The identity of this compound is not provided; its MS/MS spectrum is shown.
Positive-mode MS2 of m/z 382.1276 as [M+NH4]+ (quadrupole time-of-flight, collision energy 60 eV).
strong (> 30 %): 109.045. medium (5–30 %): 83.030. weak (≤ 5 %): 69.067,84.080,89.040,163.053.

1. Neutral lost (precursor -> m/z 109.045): C7H19N3O4S2
2. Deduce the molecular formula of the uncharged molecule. C14H21FN2O4S2
3. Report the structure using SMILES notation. c1(F)ccc(CS(=O)(=O)NC2CCN(S(=O)(=O)CC)CC2)cc1
